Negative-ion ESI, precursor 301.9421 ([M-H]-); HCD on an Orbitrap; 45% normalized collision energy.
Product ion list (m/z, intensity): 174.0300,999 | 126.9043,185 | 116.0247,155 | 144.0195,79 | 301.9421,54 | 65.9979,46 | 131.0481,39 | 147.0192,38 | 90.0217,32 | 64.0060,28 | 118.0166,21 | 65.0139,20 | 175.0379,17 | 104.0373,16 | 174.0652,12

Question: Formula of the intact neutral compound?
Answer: C8H6IN3O2
Question: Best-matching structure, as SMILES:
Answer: COC(=O)c1cnc2n[nH]c(I)c2c1
Question: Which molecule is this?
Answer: METHYL 3-IODO-1H-PYRAZOLO[3,4-B]PYRIDINE-5-CARBOXYLATE
